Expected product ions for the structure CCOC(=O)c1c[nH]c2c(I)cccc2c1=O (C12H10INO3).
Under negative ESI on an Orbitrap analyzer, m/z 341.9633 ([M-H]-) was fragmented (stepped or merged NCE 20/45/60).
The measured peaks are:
MAJOR, above 30% of base peak: m/z 126.9044 [I-], 143.0370 [C9H5NO-], 269.9418 [C9H5INO-], 341.9632 [C12H9INO3-]
MODERATE, 5-30%: m/z 187.0265 [C10H5NO3-], 215.0582 [C12H9NO3-], 313.9322 [C10H5INO3-]
